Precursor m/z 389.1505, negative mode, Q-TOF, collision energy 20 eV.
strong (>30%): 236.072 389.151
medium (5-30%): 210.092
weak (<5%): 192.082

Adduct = [M-H]-
Formula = C23H22N2O4
Smiles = O=C(NC(C(=O)N1CCOC(c2ccco2)C1)c1ccccc1)c1ccccc1
Name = N-{2-[2-(furan-2-yl)morpholin-4-yl]-2-oxo-1-phenylethyl}benzamide
